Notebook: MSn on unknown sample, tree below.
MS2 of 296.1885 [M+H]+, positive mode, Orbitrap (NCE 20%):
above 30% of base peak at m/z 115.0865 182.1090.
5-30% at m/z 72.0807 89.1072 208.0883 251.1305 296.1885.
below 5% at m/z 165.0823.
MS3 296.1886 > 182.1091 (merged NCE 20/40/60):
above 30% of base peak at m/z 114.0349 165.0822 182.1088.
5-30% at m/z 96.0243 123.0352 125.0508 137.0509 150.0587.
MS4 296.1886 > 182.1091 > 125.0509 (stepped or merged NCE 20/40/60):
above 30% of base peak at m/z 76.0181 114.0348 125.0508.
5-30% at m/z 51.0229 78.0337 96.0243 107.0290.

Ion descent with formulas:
C14H23FN5O+ -(C5H10N2O)-> C9H13FN3+ -(C3H7N)-> C6H6FN2+
Which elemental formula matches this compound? C14H22FN5O
Write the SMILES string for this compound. CN(C)CCNC(=O)NC1CCN(c2ncccc2F)C1
